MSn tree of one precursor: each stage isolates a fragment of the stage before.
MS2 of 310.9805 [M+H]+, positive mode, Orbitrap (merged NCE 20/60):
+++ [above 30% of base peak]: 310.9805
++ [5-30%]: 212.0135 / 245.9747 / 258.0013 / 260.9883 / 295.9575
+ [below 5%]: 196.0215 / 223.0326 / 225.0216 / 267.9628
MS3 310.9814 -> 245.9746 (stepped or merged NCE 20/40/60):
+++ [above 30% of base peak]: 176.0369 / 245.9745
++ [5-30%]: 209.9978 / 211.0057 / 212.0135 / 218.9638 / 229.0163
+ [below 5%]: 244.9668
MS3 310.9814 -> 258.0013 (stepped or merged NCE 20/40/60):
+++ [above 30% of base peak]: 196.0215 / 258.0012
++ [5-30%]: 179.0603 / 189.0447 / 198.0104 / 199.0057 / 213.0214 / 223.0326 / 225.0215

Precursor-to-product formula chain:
C13H9Cl2N2OS+ -(CH5OS)-> C12H4Cl2N2+
C13H9Cl2N2OS+ -(ClH2O)-> C13H7ClN2S+
formula	C13H8Cl2N2OS
smiles	CSc1cc(-c2ccc(Cl)cc2Cl)[nH]c(=O)c1C#N
